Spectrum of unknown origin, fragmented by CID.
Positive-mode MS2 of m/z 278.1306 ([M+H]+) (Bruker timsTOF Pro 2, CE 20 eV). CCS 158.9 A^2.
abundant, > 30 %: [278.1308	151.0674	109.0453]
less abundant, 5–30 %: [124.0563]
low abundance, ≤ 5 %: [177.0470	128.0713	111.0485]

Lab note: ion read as [M+H]+, so M = 278.1306 - 1.0073 = 277.1233 Da.
We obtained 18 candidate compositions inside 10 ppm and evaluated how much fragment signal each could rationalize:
C14H16FN3O2 +2.4 ppm, 100%
C9H17ClFN7 +5.5 ppm, 53%
C7H13F2N9O +8.0 ppm, 99%
Of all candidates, C14H16FN3O2 explains the product ions best (+2.4 ppm, RDBE 8).
Assign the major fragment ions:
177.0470 C9H6FN2O+, loss of C5H11NO
151.0674 C8H8FN2+, loss of C6H9NO2
109.0453 C7H6F+, loss of C7H11N3O2; fluorobenzyl
Structural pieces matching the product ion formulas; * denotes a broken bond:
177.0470 *c1nc(Cc2ccc(F)cc2)no1
109.0453 *Cc1ccc(F)cc1
The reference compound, c1(NCC2CCCO2)nc(Cc2ccc(F)cc2)no1, has the formula C14H16FN3O2.
